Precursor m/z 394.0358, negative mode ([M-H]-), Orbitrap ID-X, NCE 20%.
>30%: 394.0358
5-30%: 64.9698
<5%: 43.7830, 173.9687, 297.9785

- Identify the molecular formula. C16H17N3O3S3
- Which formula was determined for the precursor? C16H16N3O3S3-
- Which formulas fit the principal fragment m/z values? 297.9785 C10H8N3O2S3-, 173.9687 C5H4NO2S2-, 64.9698 HO2S-
- Molecular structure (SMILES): O=S(=O)(NCc1cccs1)c1cc(-c2noc(C3CCCC3)n2)cs1
- What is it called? 4-(5-CYCLOPENTYL-1,2,4-OXADIAZOL-3-YL)-N-[(THIOPHEN-2-YL)METHYL]THIOPHENE-2-SULFONAMIDE
